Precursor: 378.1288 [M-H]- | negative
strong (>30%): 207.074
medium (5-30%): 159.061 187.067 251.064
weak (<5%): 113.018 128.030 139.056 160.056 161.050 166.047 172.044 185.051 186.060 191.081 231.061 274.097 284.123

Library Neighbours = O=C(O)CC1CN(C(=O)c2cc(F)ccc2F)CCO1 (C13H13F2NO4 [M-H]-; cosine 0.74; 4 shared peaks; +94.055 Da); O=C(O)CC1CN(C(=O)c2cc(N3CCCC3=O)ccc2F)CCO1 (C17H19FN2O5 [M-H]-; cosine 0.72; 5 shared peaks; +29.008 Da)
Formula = C18H19F2N3O4
Precursor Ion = C18H18F2N3O4-
Fragments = 207.074 C11H9F2N2-; 187.067 C11H8FN2-
Smiles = O1CCN(C(=O)c2c(C)nn(-c3ccc(F)cc3F)c2C)CC1CC(=O)O
Instrument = Bruker timsTOF Pro 2
Collision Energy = 40 eV
Ccs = 256.7
